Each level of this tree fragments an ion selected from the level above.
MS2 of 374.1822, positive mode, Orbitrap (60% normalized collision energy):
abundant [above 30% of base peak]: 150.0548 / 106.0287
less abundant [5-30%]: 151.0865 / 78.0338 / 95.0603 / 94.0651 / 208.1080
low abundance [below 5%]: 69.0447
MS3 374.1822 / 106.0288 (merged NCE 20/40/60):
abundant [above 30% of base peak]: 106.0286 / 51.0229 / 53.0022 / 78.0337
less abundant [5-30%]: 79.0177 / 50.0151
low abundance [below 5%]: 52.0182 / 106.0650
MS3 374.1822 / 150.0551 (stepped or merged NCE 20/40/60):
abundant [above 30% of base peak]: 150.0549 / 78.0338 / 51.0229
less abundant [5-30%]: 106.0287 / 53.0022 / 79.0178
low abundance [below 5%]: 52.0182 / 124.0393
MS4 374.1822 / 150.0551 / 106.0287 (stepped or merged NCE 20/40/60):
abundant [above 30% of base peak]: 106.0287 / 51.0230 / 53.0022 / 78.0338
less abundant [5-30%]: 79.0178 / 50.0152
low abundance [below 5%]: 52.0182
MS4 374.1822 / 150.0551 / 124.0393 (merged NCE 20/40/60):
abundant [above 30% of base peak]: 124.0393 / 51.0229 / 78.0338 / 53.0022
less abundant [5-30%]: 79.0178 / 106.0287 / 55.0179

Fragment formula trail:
C18H24N5O4+, minus C12H20N4O3 gives C6H4NO+
C18H24N5O4+, minus C10H16N4O2 gives C8H8NO2+, minus C2H4O gives C6H4NO+
C18H24N5O4+, minus C10H16N4O2 gives C8H8NO2+, minus C2H2 gives C6H6NO2+
Adduct	[M+H]+
Formula	C18H23N5O4
Smiles	Cn1c(N2CCC(NCc3cc4c(cn3)OCCO4)C2)cc(=O)n(C)c1=O
